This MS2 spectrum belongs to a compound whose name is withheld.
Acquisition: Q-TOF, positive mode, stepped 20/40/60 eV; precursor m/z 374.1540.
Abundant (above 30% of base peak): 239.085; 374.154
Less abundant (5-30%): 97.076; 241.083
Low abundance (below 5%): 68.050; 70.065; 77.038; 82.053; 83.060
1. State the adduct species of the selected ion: [M+H]+
2. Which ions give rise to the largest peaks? 97.076 C5H9N2+, 83.060 C4H7N2+
3. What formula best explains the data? C19H23N3O3S
4. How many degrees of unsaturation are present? 10
5. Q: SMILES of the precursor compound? O=C(CCN1CCN(S(=O)(=O)c2ccccc2)CC1)Nc1ccccc1
